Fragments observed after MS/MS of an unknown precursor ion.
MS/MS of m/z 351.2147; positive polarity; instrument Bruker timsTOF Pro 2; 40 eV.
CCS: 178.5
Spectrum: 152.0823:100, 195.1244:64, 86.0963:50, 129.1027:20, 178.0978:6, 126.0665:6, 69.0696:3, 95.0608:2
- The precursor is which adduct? [M+H]+
- exact_mass_neutral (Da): 350.2066
- Ion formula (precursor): C16H27N6O3+
- Assign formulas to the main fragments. 195.1244 C9H15N4O+, 178.0978 C9H12N3O+, 152.0823 C7H10N3O+, 129.1027 C6H13N2O+, 126.0665 C5H8N3O+, 86.0963 C5H12N+, 69.0696 C5H9+
- formula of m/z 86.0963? C5H12N+
- Which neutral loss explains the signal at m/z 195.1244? C7H12N2O2
- Formula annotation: C16H26N6O3
- How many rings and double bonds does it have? 7
- Which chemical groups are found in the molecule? amide, methoxy, aniline nitrogen, urea, piperazine, pyrimidine
- Compound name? {1-[4-(4-methoxypyrimidin-2-yl)piperazin-1-yl]-3,3-dimethyl-1-oxobutan-2-yl}urea
- What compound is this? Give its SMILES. N1(c2nccc(OC)n2)CCN(C(=O)C(NC(N)=O)C(C)(C)C)CC1
